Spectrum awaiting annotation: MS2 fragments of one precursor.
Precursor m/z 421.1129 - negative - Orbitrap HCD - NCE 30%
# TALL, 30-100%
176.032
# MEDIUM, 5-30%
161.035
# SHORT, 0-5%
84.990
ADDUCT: [M-H]-
FORMULA: C19H17F3N4O4
GROUPS: urea; benzene ring; furan; trifluoromethyl
SMILES: O=C(NCCCn1nc(-c2ccco2)ccc1=O)Nc1ccc(OC(F)(F)F)cc1
